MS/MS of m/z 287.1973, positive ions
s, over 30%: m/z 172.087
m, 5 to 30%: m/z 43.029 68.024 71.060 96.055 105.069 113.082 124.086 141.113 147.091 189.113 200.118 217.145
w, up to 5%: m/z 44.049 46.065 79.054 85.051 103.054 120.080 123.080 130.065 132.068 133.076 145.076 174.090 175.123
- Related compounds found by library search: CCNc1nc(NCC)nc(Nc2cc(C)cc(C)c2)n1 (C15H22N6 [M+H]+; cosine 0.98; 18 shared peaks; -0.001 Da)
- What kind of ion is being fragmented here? [M+H]+
- Formulas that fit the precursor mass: C15H22N6 (-2.0 ppm), C14H26N2O4 (+2.7 ppm), C17H25F3 (-2.8 ppm)
- Molecular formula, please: C15H22N6
- Which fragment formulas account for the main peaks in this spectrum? 105.069 C8H9+
- Best-matching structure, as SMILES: CCNc1nc(NCC)nc(Nc2ccc(C)c(C)c2)n1
- Instrument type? Orbitrap ID-X
- CE: NCE 60%
